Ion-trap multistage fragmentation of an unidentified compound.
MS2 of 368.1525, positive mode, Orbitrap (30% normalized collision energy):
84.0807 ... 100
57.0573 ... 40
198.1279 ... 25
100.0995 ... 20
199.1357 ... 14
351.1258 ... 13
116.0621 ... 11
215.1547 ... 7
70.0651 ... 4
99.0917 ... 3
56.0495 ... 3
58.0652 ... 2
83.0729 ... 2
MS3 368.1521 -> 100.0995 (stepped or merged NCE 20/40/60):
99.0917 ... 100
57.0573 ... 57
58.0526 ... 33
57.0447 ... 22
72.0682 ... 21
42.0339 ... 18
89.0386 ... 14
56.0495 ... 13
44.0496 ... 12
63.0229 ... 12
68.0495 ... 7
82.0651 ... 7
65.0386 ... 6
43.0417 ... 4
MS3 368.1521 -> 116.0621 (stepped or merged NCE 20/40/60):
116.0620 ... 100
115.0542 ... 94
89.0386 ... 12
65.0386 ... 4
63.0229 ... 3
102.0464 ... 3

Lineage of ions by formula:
C21H23ClN3O+ -(C16H11ClNO)-> C5H12N2+
C21H23ClN3O+ -(C12H15ClN3O)-> C9H8+
Adduct: [M+H]+
Formula: C21H22ClN3O
Smiles: N#Cc1ccc(OC2c3ccccc3CC2N2CCCC(N)C2)c(Cl)c1
